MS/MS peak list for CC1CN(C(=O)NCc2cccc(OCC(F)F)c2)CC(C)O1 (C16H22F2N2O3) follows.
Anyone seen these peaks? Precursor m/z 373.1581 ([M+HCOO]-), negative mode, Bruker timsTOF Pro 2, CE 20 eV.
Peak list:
large (>30%): 327.1518 [C16H21F2N2O3-]
medium (5-30%): 212.0542 [C10H8F2NO2-], 304.1567, 305.1592
small (<5%): 128.0695
CCS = 185.5
